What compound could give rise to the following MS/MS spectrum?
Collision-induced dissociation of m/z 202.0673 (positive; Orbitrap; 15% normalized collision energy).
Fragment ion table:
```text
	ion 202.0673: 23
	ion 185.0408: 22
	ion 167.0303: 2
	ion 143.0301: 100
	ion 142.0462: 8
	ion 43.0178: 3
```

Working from [M+H]+: M = 202.0673 - 1.0073 = 201.0600 Da.
How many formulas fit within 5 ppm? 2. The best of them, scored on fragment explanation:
C9H9F2NO2 -0.6 ppm, 99%
C4H10ClF2N5 +3.7 ppm, 0%
A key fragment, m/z 142.0462, matches C7H6F2N+ derived from C9H9F2NO2 and has no counterpart in C4H10ClF2N5.
Preferred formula C9H9F2NO2 -- -0.6 ppm, RDBE 5, strongest fragment support.
Product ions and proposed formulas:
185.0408 C9H7F2O2+, loss of ammonia (H3N)
142.0462 C7H6F2N+, loss of acetic acid (C2H4O2)
43.0178 C2H3O+, loss of C7H7F2NO
These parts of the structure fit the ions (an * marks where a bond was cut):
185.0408 *C(CC(=O)O)c1c(F)cccc1F
142.0462 *C(N)c1c(F)cccc1F
Record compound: (3R)-3-amino-3-(2,6-difluorophenyl)propanoic acid [C9H9F2NO2] Fc1cccc(F)c1C(N)CC(=O)O
